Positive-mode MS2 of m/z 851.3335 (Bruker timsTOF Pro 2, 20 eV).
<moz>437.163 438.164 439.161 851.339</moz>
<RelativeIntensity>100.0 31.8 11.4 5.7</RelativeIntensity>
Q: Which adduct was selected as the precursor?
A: [2M+Na]+
Q: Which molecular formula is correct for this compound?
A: C21H26N4O3S
